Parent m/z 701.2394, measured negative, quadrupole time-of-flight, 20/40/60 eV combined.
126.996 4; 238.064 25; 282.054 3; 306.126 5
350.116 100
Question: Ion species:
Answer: [2M-H]-
Question: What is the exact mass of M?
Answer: 351.1237
Question: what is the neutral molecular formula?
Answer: C18H22ClNO4
Question: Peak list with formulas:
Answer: 350.116 C18H21ClNO4-; 306.126 C17H21ClNO2-; 238.064 C12H13ClNO2-
Question: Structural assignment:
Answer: O=C(O)C1CCCN(C(=O)c2cc(Cl)ccc2OC2CCCC2)C1
